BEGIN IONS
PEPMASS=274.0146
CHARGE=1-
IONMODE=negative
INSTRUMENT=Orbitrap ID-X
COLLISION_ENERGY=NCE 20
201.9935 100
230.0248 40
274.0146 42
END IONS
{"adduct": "[M-H]-", "neutral_mass": "275.0228", "candidate_formulas": "C16H5NO4 (+0.1 ppm), C14H7F2NOS (+0.9 ppm), C11H8F3NO2S (-3.3 ppm); 22 CHNOPSFCl formulas within 5 ppm", "formula": "C11H8F3NO2S", "smiles": "O=C(O)CCc1nc2cc(C(F)(F)F)ccc2s1"}
